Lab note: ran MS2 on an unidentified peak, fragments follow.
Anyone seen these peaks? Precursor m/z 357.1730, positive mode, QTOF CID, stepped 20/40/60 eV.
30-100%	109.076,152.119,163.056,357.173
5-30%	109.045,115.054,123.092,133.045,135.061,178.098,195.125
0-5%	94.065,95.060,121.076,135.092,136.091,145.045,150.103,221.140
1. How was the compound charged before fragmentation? [M+H]+
2. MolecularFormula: C19H21FN4O2
3. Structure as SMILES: CC(NC(=O)N1CCCc2c(cnn2C)C1)c1cc2cc(F)ccc2o1
4. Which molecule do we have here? N-[1-(5-fluoro-1-benzofuran-2-yl)ethyl]-1-methyl-1H,4H,5H,6H,7H,8H-pyrazolo[4,3-c]azepine-5-carboxamide
